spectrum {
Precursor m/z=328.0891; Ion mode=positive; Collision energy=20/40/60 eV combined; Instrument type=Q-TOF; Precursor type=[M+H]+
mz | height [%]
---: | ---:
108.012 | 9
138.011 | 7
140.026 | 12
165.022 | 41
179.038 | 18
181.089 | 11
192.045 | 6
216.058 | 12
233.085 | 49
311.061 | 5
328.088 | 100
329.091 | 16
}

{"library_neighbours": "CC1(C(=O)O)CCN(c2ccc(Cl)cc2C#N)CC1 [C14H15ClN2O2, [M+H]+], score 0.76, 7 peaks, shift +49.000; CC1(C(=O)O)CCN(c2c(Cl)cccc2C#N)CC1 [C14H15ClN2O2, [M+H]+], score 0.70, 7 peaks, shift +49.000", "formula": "C14H18ClN3O2S", "smiles": "CS(=O)(=O)NCC1CCCN(c2c(Cl)cccc2C#N)C1"}
